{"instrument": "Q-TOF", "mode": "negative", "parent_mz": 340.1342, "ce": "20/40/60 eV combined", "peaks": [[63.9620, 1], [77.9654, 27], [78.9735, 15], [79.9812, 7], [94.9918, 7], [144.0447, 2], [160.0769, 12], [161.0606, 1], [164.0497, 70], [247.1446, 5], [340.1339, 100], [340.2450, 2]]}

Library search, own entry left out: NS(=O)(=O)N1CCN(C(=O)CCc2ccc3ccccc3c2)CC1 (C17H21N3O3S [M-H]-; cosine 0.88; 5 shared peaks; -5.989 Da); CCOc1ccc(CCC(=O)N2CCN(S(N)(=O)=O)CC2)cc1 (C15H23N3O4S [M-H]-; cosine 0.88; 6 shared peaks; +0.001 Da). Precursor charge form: [M-H]-. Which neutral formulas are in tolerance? C13H17F2N7O2 (+0.9 ppm), C15H23N3O4S (+1.6 ppm), C11H23N3O9 (-5.7 ppm); 52 CHNOPSFCl formulas within 10 ppm. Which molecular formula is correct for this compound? C15H23N3O4S. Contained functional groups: amide, methoxy, sulfonamide, benzene ring, piperazine. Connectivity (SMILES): COc1ccccc1C(C)CC(=O)N1CCN(S(N)(=O)=O)CC1. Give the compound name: 4-[3-(2-methoxyphenyl)butanoyl]piperazine-1-sulfonamide.
